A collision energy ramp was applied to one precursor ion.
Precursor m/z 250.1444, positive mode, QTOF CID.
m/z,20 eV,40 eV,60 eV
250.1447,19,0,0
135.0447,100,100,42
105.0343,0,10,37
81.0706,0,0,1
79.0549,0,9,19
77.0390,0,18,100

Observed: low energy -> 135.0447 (C8H7O2+) base peak; high energy -> 77.0390 (C6H5+) base peak.
Ion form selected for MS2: [M+H]+. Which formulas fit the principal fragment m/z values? 135.0447 C8H7O2+, 105.0343 C7H5O+, 79.0549 C6H7+, 77.0390 C6H5+. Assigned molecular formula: C14H19NO3. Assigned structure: OC1CCC(NCc2cccc3c2OCO3)CC1.
